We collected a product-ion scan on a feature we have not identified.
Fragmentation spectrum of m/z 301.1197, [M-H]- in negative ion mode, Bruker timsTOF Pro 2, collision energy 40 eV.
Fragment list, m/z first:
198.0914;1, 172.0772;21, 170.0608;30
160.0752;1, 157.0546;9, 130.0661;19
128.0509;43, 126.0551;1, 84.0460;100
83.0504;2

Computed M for [M-H]-: 301.1197 + 1.0073 = 302.1270
Elemental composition C16H18N2O4 (+1.1 ppm, RDBE 9), picked from 41 formulas within 10 ppm.
How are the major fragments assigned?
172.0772 C11H10NO-, loss of C5H7NO3
170.0608 C11H8NO-, loss of C5H9NO3
130.0661 C9H8N-, loss of C7H9NO4
128.0509 C9H6N-, loss of C7H11NO4
84.0460 C4H6NO-, loss of C12H11NO3
Pieces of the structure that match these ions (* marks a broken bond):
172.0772 *C1CCN(C(C)=O)c2ccccc21
130.0661 *C1CCN(*)c2ccccc21
128.0509 *C1CCN(*)c2ccccc21
Compound: CC(=O)N1CCC(NC(=O)C2(C(=O)O)CC2)c2ccccc21; Formula: C16H18N2O4
